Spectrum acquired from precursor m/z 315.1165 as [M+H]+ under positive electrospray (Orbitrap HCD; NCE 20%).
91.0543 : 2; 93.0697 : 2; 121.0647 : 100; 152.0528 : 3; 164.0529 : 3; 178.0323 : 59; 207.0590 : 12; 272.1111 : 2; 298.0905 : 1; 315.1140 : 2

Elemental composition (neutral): C17H18N2O2S. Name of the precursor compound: 4-ETHYL-N-[(2-METHOXYPHENYL)METHYL]-4H-THIENO[3,2-B]PYRROLE-5-CARBOXAMIDE. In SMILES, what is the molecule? CCn1c(C(=O)NCc2ccccc2OC)cc2sccc21.
